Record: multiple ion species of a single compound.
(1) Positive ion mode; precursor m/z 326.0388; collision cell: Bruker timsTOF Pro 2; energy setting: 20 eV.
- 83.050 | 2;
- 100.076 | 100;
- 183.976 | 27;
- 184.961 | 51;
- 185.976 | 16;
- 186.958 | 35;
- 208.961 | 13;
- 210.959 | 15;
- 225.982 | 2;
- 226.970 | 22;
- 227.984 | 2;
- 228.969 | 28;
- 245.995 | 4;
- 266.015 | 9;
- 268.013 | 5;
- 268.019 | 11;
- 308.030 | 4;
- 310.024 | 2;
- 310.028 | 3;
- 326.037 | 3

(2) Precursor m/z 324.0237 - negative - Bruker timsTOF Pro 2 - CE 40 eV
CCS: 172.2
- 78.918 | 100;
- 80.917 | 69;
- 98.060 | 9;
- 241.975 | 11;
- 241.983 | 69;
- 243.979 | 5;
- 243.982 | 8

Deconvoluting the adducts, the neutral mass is 325.0315 from 326.0388 as [M+H]+; 325.0310 from 324.0237 as [M-H]-.
formula: C14H16BrNO3
fragments: from the [M+H]+ precursor, 245.995 C12H9BrN+; 226.970 C9H8BrO2+; 208.961 C9H6BrO+; 183.976 C7H7BrN+; 100.076 C5H10NO+
smiles: Brc1ccc(C(CC(=O)O)NC(=O)CCC=C)cc1
